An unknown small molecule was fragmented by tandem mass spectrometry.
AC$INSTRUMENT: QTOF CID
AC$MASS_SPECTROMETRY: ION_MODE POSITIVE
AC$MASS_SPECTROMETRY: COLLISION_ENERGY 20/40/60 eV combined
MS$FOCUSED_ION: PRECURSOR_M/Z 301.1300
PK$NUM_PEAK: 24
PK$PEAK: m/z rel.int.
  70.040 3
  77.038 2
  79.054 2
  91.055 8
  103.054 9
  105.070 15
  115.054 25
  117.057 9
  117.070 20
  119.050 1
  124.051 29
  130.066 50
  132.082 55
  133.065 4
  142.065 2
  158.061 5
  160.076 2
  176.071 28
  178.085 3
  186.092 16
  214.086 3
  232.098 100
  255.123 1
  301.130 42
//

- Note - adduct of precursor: [M+H]+
- Give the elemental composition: C15H16N4O3
- Structural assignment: O=C(O)C1CN(C(=O)CCn2cncn2)Cc2ccccc21
- Assigned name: 2-[3-(1H-1,2,4-triazol-1-yl)propanoyl]-1,2,3,4-tetrahydroisoquinoline-4-carboxylic acid
